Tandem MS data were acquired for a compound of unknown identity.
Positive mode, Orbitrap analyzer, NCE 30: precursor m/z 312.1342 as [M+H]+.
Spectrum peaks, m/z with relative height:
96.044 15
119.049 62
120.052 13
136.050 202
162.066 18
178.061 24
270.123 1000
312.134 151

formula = C17H17N3O3
smiles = COc1ccc(C2CC(=O)c3cnc(NC(C)=O)nc3C2)cc1
name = N-[7-(4-methoxyphenyl)-5-oxo-7,8-dihydro-6H-quinazolin-2-yl]acetamide
